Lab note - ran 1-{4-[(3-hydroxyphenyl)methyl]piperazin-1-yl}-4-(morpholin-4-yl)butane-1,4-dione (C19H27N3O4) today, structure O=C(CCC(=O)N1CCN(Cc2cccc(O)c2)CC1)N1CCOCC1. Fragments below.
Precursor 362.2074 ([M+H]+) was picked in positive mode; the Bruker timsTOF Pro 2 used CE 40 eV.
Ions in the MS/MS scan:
(107.0495, 71) "C7H7O+", (114.0556, 5) "C5H8NO2+", (142.0866, 22) "C7H12NO2+", (161.0602, 5), (170.0815, 100) "C8H12NO3+", (191.1183, 10) "C11H15N2O+", (247.1445, 27) "C14H19N2O2+", (275.1395, 53) "C15H19N2O3+"
Collision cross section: 183.1
